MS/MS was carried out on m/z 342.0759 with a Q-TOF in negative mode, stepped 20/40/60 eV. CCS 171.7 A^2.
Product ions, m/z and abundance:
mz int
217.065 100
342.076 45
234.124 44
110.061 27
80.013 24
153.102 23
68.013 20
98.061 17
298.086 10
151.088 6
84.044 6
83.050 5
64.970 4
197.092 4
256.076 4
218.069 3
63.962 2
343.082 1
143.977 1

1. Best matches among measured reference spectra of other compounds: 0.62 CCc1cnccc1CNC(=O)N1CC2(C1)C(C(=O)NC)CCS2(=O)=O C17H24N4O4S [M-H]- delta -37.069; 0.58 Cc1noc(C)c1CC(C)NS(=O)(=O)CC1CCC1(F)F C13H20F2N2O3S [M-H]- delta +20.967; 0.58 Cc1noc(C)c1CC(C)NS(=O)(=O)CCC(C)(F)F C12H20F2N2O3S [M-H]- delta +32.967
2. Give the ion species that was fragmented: [M-H]-
3. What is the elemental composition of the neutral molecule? C13H17N3O6S
4. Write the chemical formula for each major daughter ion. 217.065 C8H13N2O3S-, 153.102 C8H13N2O-, 110.061 C6H8NO-, 80.013 C4H2NO-, 68.013 C3H2NO-
5. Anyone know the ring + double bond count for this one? 7
6. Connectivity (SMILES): O=C(O)C1(C(=O)N2CCN(S(=O)(=O)Cc3ccon3)CC2)CC1
7. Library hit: 1-{4-[(1,2-oxazol-3-yl)methanesulfonyl]piperazine-1-carbonyl}cyclopropane-1-carboxylic acid
